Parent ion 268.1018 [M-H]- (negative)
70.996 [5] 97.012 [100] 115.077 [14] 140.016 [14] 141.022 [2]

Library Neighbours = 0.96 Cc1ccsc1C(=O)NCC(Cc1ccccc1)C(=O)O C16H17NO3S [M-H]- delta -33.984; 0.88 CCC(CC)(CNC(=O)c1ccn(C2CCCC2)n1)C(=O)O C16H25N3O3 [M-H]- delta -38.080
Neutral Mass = 269.1086
Formula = C13H19NO3S
Precursor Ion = C13H18NO3S-
Fragments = 140.016 C6H6NOS-, 115.077 C6H11O2-, 97.012 C5H5S-
Groups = carboxylic acid, amide, thiophene
Smiles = CCC(CC)(CNC(=O)c1sccc1C)C(=O)O
Instrument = Bruker timsTOF Pro 2
Collision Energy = 40 eV
Ccs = 164.0
